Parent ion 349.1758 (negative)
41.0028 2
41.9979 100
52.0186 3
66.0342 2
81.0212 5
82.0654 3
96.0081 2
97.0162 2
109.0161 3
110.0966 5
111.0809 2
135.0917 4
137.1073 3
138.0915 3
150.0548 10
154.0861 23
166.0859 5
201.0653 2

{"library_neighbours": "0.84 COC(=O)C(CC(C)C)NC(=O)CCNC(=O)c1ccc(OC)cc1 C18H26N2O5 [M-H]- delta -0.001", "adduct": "[M-H]-", "neutral_mass": "350.1842", "formula": "C18H26N2O5", "precursor_ion": "C18H25N2O5-", "diagnostic_ions": "41.9979 = cyanate", "rdbe": "7", "smiles": "COC(=O)C(CC(C)C)NC(=O)CCNC(=O)c1cccc(OC)c1", "instrument": "Orbitrap ID-X", "collision_energy": "NCE 60"}
